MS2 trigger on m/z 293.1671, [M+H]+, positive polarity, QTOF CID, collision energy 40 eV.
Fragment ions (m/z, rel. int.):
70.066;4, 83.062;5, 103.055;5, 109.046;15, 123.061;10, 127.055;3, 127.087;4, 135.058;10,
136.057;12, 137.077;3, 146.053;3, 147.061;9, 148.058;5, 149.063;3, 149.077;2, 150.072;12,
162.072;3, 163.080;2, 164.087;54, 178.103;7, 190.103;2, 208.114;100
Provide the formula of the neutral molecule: C16H21FN2O2
Connectivity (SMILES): c1cc(F)cc(C2CN(C(C)C(=O)NC3CC3)CCO2)c1
Proper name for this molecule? N-cyclopropyl-2-[2-(3-fluorophenyl)morpholin-4-yl]propanamide
